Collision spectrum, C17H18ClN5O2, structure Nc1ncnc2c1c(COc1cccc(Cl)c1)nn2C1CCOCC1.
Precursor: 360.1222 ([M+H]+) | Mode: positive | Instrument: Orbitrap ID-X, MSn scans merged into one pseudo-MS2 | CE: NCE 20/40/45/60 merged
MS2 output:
{"Mz": [66.034, 93.045, 120.056, 121.051, 122.059, 148.062, 149.069, 185.082, 202.109, 232.120, 233.127, 360.122], "y": [96, 122, 122, 136, 304, 391, 999, 78, 645, 217, 225, 591], "annotation": ["", "", "", "", "", "C6H6N5+", "C6H7N5+", "C10H9N4+", "C10H12N5+", "C11H14N5O+", "", "C17H19ClN5O2+"]}
